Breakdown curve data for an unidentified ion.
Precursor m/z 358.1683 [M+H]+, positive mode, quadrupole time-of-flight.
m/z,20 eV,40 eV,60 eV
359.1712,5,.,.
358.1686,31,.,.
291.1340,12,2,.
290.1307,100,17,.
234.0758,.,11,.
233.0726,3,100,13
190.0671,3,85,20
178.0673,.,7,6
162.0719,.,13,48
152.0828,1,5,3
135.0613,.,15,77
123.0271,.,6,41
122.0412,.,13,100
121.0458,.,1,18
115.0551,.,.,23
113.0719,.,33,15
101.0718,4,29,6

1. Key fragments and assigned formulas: 290.1307 C15H17FN3O2+, 233.0726 C12H10FN2O2+, 190.0671 C11H9FNO+, 162.0719 C10H9FN+, 113.0719 C5H9N2O+, 101.0718 C4H9N2O+
2. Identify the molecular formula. C18H20FN5O2
3. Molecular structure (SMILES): O=C(NCCCn1ccnc1)NCCc1coc(-c2ccc(F)cc2)n1
4. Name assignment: 3-{2-[2-(4-fluorophenyl)-1,3-oxazol-4-yl]ethyl}-1-[3-(1H-imidazol-1-yl)propyl]urea
